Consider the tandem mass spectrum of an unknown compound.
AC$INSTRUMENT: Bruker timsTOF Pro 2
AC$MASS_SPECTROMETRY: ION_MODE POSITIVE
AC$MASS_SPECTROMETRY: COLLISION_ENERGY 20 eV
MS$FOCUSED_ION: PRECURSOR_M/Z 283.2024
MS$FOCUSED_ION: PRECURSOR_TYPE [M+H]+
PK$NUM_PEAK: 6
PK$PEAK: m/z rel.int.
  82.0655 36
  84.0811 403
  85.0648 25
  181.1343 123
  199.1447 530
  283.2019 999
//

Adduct [M+H]+ -> M = 283.2024 - 1.0073 = 282.1951 Da
My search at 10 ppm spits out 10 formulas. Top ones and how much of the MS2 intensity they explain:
C8H26N8OS +0.3 ppm, 97%
C15H26N2O3 +2.8 ppm, 100%
C9H27N6O2P +6.4 ppm, 97%
C8H23FN8O2 +8.2 ppm, 97%
With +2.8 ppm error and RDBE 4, C15H26N2O3 fits the fragments better than the alternatives.
MS2 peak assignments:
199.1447 C10H19N2O2+, loss of C5H8O
181.1343 C10H17N2O+, loss of C5H10O2
84.0811 C5H10N+, loss of C10H17NO3; tetrahydropyridinium (piperidine type)
82.0655 C5H8N+, loss of C10H19NO3
These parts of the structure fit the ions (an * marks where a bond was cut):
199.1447 *N1CCC(NC(=O)C2CCOC2)CC1
181.1343 *NC1CCN(C(=O)C(C)(C)C)CC1
84.0811 *C1CCN(*)CC1
82.0655 *C1CCN(*)CC1
Note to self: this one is CC(C)(C)C(=O)N1CCC(NC(=O)C2CCOC2)CC1, C15H26N2O3.
